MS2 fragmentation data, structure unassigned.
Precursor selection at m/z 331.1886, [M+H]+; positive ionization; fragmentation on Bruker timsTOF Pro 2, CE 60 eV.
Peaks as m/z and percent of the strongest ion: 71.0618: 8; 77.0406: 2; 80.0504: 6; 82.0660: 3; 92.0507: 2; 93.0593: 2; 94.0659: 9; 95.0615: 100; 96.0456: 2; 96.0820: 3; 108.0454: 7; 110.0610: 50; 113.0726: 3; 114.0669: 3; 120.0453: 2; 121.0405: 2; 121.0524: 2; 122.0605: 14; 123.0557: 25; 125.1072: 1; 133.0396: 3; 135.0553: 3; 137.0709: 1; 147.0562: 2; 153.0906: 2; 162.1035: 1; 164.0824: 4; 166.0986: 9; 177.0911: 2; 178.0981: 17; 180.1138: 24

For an [M+H]+ ion, the uncharged species has mass 331.1886 - 1.0073 = 330.1813 Da.
Note: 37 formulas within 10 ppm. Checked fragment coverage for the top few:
C13H23FN6O3 -0.7 ppm, 99%
C14H27N4O3P -2.3 ppm, 99%
C16H22N6O2 +2.7 ppm, 99%
C13H26N6O2S -7.5 ppm, 98%
Fragment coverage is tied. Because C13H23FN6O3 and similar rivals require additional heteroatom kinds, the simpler C16H22N6O2 is chosen (+2.7 ppm; RDBE 9).
Fragment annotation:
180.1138 C9H14N3O+, loss of C7H9N3O
178.0981 C9H12N3O+, loss of C7H11N3O
166.0986 C8H12N3O+, loss of C8H11N3O
123.0557 C6H7N2O+, loss of C10H16N4O
110.0610 C6H8NO+, loss of C10H15N5O
108.0454 C6H6NO+, loss of C10H17N5O
95.0615 C5H7N2+, loss of C11H16N4O2
94.0659 C6H8N+, loss of C10H15N5O2
80.0504 C5H6N+, loss of C11H17N5O2
Rough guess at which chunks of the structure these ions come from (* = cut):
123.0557 *C(=O)Cc1ccnn1C
110.0610 *CC(=O)N1CCC(*)C1
108.0454 *CC(=O)N1CCC(*)C1
95.0615 *Cc1ccnn1C
Top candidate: 1-{3-[2-(dimethylamino)-6-hydroxypyrimidin-4-yl]pyrrolidin-1-yl}-2-(1-methyl-1H-pyrazol-5-yl)ethan-1-one, C16H22N6O2, SMILES CN(C)c1nc(O)cc(C2CCN(C(=O)Cc3ccnn3C)C2)n1
